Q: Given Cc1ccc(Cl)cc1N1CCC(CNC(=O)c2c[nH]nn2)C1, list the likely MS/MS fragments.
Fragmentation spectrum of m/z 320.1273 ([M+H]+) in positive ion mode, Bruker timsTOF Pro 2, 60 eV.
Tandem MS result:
strong (>30%): 96.020 [C3H2N3O+] 117.058 [C8H7N+] 125.016 [C7H6Cl+] 144.082 [C10H10N+] 152.027 [C8H7ClN+] 154.043 [C8H9ClN+]
medium (5-30%): 91.055 [C7H7+] 130.066 [C9H8N+] 131.073 [C9H9N+] 164.027 [C9H7ClN+] 178.043 [C10H9ClN+] 206.074 [C12H13ClN+]
CCS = 175.3
